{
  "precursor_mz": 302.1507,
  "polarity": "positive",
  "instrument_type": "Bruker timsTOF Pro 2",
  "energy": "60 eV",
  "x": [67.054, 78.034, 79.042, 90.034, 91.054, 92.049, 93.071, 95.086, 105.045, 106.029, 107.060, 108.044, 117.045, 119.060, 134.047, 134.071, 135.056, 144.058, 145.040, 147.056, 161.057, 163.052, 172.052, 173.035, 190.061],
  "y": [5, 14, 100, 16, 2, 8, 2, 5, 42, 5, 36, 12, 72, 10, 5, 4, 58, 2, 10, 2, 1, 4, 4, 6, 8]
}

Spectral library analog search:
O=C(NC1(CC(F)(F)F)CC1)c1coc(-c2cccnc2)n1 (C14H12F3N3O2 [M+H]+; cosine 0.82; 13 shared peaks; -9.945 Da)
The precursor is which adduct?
[M+H]+
Theoretical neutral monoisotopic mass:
301.1426
Possible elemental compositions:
C16H19N3O3 (+2.6 ppm), C14H24NO4P (-2.9 ppm), C9H24FN5OS2 (+9.3 ppm); 30 CHNOPSFCl formulas within 10 ppm
Give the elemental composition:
C16H19N3O3
Top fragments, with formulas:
135.056 C7H7N2O+, 119.060 C7H7N2+, 117.045 C7H5N2+, 108.044 C6H6NO+, 107.060 C6H7N2+, 105.045 C6H5N2+, 79.042 C5H5N+, 78.034 C5H4N+
Substance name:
2-(pyridin-3-yl)-N-[(1r,4r)-4-(hydroxymethyl)cyclohexyl]-1,3-oxazole-4-carboxamide
Deduced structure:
O=C(NC1CCC(CO)CC1)c1coc(-c2cccnc2)n1
